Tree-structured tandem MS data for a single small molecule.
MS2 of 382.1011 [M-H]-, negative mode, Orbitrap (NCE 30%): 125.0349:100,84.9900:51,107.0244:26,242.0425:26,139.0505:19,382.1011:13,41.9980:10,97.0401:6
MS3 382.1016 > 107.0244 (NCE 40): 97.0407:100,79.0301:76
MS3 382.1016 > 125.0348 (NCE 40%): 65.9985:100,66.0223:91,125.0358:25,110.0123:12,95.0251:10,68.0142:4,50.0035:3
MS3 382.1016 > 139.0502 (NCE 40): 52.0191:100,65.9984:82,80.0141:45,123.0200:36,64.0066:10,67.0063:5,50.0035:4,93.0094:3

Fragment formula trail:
C17H15F3N3O4- -(C12H12F3NO3)-> C5H3N2O-
C17H15F3N3O4- -(C12H10F3NO2)-> C5H5N2O2-
What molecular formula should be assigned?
C17H16F3N3O4
Compound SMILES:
C1(NC(=O)Cn2cc(C(=O)OC)cn2)(c2ccc(OC(F)(F)F)cc2)CC1
